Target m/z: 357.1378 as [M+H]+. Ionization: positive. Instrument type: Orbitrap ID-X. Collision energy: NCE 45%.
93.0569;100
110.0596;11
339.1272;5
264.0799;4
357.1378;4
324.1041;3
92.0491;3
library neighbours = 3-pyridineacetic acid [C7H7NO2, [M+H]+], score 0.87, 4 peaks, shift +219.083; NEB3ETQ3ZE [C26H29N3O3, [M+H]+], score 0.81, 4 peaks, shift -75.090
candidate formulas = C18H20N4O2S (-0.5 ppm), C10H24N6O4S2 (+1.3 ppm), C13H21ClN8S (+1.9 ppm), C26H16N2 (-2.3 ppm); 39 CHNOPSFCl formulas within 5 ppm
formula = C18H20N4O2S
fragments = 339.1272 C18H19N4OS+, 324.1041 C17H16N4OS+, 264.0799 C12H14N3O2S+, 93.0569 C6H7N+
neutral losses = H2O (water) to 339.1272
smiles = c1(SCc2ccccn2)c(CCC)cnc2c1c(=O)n(C)c(=O)n2C
